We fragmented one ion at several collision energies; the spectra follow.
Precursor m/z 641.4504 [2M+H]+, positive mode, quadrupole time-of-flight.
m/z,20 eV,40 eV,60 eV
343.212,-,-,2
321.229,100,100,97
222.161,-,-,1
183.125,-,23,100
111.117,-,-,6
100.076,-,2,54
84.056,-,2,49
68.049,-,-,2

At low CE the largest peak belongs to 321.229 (C17H29N4O2+); by high CE, 183.125 (C8H15N4O+) is largest.
1. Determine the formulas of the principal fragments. 321.229 C17H29N4O2+; 183.125 C8H15N4O+; 100.076 C5H10NO+; 84.056 C3H6N3+
2. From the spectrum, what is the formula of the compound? C17H28N4O2
3. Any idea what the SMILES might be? Cn1cnnc1C1CC(OC)CN1C(=O)C1CCC(C)(C)CC1
